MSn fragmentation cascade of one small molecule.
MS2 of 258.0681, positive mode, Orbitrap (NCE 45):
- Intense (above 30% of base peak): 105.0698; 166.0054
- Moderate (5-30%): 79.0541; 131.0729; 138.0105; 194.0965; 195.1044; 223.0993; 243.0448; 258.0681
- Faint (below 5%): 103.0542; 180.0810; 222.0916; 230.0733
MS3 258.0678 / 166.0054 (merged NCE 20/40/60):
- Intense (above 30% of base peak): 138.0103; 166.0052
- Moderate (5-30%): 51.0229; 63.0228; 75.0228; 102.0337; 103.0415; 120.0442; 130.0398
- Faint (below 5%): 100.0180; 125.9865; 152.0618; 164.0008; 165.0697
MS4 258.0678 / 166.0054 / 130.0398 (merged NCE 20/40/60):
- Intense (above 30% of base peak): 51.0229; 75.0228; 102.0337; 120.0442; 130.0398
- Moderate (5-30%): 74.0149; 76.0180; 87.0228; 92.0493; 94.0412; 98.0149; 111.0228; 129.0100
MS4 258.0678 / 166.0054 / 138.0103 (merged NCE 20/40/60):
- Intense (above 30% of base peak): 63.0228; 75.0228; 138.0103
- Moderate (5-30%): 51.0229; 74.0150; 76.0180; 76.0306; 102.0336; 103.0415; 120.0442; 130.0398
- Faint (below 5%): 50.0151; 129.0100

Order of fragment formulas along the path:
C15H13ClNO+, minus C7H8 gives C8H5ClNO+, minus CO gives C7H5ClN+
{"adduct": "[M+H]+", "formula": "C15H12ClNO", "smiles": "c1cc(C)ccc1C1=Nc2ccc(Cl)cc2OC1"}
